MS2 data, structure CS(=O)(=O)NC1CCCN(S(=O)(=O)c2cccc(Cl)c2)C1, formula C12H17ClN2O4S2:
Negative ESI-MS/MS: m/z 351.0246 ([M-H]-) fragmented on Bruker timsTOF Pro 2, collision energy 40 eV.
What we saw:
strong (>30%): 93.9961 174.9626 189.9730
medium (5-30%): 78.9727 111.0014 177.0698
weak (<5%): 209.0856 273.0471
Collision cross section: 182.9
